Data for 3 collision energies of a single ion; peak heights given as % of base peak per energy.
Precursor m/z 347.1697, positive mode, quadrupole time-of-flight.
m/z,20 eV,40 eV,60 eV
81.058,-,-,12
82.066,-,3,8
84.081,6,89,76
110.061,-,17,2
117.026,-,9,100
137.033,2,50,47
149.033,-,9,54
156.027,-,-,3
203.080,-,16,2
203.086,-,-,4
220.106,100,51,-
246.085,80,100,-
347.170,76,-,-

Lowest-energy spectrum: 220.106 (C9H13F3N3+) on top. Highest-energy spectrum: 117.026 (C4H3F2N2+) on top.
1. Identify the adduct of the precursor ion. [M+H]+
2. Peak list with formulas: 246.085 C10H11F3N3O+, 220.106 C9H13F3N3+, 203.080 C9H10F3N2+, 149.033 C5H4F3N2+, 137.033 C4H4F3N2+, 117.026 C4H3F2N2+, 110.061 C6H8NO+, 84.081 C5H10N+
3. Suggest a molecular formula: C15H21F3N4O2
4. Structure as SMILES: O=C(NC1CCOCC1)N1CCC(n2ccc(C(F)(F)F)n2)CC1
